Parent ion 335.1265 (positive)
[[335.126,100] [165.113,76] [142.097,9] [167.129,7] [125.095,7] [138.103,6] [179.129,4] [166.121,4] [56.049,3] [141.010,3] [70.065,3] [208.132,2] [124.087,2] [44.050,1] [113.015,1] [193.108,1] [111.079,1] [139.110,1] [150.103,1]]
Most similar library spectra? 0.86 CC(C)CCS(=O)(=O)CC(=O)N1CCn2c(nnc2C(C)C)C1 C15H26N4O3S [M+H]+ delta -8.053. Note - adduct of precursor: [M+H]+. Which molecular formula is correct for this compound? C16H19ClN4O2. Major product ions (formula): 179.129 C9H15N4+; 167.129 C8H15N4+; 166.121 C8H14N4+; 165.113 C8H13N4+; 138.103 C7H12N3+; 125.095 C6H11N3+; 56.049 C3H6N+. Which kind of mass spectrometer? Orbitrap ID-X. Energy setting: NCE 20/45/60 merged.
